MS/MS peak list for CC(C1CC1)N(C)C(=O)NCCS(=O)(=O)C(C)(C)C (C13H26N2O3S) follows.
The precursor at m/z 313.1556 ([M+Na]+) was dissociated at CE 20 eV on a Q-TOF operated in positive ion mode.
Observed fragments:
<pre>
100.112 Th / 0.04
157.989 Th / 0.49
159.985 Th / 0.03
214.051 Th / 0.06
257.093 Th / 0.58
259.092 Th / 0.05
313.156 Th / 1.00
</pre>
Ion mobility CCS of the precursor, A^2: 175.8
